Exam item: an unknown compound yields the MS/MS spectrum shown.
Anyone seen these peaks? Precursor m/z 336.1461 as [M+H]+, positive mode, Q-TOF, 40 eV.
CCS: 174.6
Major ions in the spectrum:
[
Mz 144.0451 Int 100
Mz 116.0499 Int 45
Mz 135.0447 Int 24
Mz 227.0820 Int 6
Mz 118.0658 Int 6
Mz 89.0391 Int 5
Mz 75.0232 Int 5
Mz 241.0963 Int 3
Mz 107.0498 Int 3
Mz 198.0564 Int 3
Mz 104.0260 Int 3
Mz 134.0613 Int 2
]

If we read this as [M+H]+, the neutral should be 336.1461 - 1.0073 = 335.1388 Da.
The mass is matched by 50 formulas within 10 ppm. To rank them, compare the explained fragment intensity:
C15H18FN5O3 -1.6 ppm, 100%
C18H17N5O2 +1.8 ppm, 100%
C13H18ClN9 +4.3 ppm, 100%
In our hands C18H17N5O2 and C13H18ClN9 covered the product ions equally; we went with C18H17N5O2 (+1.8 ppm, RDBE 13).
Given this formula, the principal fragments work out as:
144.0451 C9H6NO+, loss of C9H12N4O
118.0658 C8H8N+, loss of C10H10N4O2
116.0499 C8H6N+, loss of C10H12N4O2
107.0498 C7H7O+, loss of C11H11N5O
89.0391 C7H5+, loss of C11H13N5O2
75.0232 C6H3+, loss of C12H15N5O2
Structural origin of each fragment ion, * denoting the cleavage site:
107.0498 *C(=O)c1cccc(*)c1
89.0391 *c1ccc(*)c(C)c1
75.0232 *c1cccc(*)c1
Structure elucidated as CNC(=O)c1ccc(NC(=O)c2cccc(-n3ccnn3)c2)c(C)c1; its formula is C18H17N5O2.
